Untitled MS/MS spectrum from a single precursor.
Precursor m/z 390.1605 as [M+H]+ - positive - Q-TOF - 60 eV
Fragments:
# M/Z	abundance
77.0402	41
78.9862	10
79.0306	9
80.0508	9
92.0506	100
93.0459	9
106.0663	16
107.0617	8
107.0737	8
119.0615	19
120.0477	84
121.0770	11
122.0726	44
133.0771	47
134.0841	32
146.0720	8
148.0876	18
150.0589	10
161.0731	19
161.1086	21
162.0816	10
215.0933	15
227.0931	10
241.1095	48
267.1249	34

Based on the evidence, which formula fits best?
C18H23N5O3S
Structure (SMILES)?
CS(=O)(=O)CCN1CCN(c2ccc(C(=O)Nc3ccccc3)nn2)CC1
